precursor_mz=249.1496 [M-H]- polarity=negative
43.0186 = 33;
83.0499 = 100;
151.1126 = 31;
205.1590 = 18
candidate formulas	C15H22O3 (-0.1 ppm), C8H22N6OS (-2.8 ppm), C9H23N4O2P (+4.1 ppm), C12H23FO4 (-4.6 ppm); 6 CHNOPSFCl formulas within 5 ppm
formula	C15H22O3
fragments	205.1590 C14H21O-; 151.1126 C10H15O-; 83.0499 C5H7O-; 43.0186 C2H3O-
name	2-[(2R,3S,4aR)-3-hydroxy-4a,8-dimethyl-2,3,4,5,6,7-hexahydro-1H-naphthalen-2-yl]prop-2-enoic acid
smiles	C=C(C(=O)O)C1CC2=C(C)CCCC2(C)CC1O
instrument	Orbitrap ID-X
collision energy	NCE 45
